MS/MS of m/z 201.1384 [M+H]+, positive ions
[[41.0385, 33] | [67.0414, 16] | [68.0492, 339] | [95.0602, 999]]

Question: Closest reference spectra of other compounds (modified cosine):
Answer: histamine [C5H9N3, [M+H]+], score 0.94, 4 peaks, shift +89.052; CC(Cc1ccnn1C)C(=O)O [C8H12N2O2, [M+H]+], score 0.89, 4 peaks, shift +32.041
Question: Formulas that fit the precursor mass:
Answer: C13H16N2 (-1.1 ppm)
Question: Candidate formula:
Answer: C13H16N2
Question: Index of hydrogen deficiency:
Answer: 7
Question: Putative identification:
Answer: 4-[(1S)-1-(2,3-dimethylphenyl)ethyl]-1H-imidazole
Question: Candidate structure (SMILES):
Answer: Cc1cccc(C(C)c2cnc[nH]2)c1C
Question: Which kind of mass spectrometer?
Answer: Orbitrap ID-X
Question: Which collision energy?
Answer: NCE 60
